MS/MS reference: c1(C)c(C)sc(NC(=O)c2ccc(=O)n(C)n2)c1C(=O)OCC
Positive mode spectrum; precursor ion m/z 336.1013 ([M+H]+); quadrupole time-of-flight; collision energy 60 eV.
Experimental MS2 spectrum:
high (>30%) | 180.0117 / 152.0171
mid (5-30%) | 97.0108 / 124.0212 / 134.0070 / 65.0386 / 80.0485 / 92.0495
Ion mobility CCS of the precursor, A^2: 184.5
